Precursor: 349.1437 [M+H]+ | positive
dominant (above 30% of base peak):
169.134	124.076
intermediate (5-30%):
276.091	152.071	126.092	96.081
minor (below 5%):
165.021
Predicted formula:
C17H21ClN4O2
Q: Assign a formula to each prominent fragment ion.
169.134 C9H17N2O+, 124.076 C7H10NO+, 96.081 C6H10N+
Annotated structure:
CN(C)C(=O)C1CCCN(CC(=O)Nc2ccc(C#N)c(Cl)c2)C1
Instrument:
Bruker timsTOF Pro 2
Energy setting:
40 eV
Collision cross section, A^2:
193.2
